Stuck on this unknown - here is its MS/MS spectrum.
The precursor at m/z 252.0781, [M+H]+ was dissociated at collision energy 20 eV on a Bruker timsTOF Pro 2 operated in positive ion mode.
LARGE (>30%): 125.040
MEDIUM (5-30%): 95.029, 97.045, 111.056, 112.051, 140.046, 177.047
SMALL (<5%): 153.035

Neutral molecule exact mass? 251.0706
Identify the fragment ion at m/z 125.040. C7H6FO+
Name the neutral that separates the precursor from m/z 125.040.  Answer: C4H5N3O2
Top-ranked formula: C11H10FN3O3
Which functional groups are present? amide; benzene ring; aryl fluoride
Connectivity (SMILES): Cc1nonc1NC(=O)COc1ccc(F)cc1
Name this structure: 2-(4-fluorophenoxy)-N-(4-methyl-1,2,5-oxadiazol-3-yl)acetamide
